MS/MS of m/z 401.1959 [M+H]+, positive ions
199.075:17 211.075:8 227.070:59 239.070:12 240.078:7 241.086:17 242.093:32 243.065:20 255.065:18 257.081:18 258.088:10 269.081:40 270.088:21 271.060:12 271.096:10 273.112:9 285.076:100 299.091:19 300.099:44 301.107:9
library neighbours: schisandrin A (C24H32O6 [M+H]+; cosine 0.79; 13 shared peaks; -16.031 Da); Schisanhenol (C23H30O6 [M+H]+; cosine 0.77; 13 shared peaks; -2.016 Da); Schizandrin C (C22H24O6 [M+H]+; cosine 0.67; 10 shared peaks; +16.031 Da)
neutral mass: 400.1886
formula: C23H28O6
fragments: 300.099 C17H16O5+; 285.076 C16H13O5+; 269.081 C16H13O4+
np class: Shikimates and Phenylpropanoids; Lignans; Dibenzocyclooctadienes lignans
groups: methoxy; benzene ring
smiles: COc1cc2c(c(OC)c1OC)-c1c(cc3c(c1OC)OCO3)CC(C)C(C)C2
name: Schisandrin B
instrument: Orbitrap ID-X
collision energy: 60% (normalized)
